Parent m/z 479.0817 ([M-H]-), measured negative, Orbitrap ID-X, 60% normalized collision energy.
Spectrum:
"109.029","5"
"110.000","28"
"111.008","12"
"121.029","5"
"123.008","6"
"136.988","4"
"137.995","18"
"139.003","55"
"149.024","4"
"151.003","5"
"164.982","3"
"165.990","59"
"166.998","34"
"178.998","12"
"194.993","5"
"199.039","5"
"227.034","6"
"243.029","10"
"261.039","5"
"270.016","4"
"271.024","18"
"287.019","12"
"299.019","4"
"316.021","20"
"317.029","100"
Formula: C21H20O13
Smiles: OC1C(Oc2cc3oc(-c4ccc(O)c(O)c4)c(O)c(=O)c3c(O)c2O)OC(CO)C(O)C1O
Name: Quercetagitrin
